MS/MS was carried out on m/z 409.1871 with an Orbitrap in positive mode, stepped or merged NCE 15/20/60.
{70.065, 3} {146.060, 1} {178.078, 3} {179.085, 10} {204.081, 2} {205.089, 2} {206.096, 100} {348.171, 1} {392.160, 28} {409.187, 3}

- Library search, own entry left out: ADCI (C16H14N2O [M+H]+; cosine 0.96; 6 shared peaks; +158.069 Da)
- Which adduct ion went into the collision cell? [M+H]+
- Possible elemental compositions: C22H24N4O4 (+0.2 ppm), C14H25F5N4O4 (+0.6 ppm), C22H32O3S2 (+1.3 ppm); 64 CHNOPSFCl formulas within 5 ppm
- Molecular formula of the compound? C22H24N4O4
- What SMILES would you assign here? NC(=O)NCCCC(NC(=O)Cn1c(-c2ccccc2)cc2ccccc21)C(=O)O
- Identified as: EiM08-07336
